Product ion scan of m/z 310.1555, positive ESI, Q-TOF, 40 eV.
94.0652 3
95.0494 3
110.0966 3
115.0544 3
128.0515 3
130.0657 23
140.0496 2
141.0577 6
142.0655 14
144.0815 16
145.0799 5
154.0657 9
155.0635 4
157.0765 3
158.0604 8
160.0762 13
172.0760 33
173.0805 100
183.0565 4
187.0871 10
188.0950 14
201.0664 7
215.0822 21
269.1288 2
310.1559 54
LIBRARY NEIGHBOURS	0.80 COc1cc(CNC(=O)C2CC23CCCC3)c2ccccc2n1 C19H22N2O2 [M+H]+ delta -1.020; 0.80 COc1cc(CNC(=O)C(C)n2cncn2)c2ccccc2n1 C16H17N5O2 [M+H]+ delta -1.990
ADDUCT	[M+H]+
CANDIDATE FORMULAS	C13H22F3N3S (-1.4 ppm), C18H19N3O2 (+1.6 ppm), C17H24ClNO2 (-4.3 ppm); 26 CHNOPSFCl formulas within 10 ppm
FORMULA	C18H19N3O2
GROUPS	amide; methoxy; nitrile; benzene ring; pyridine
SMILES	COc1cc(CNC(=O)C2(C#N)CCCC2)c2ccccc2n1
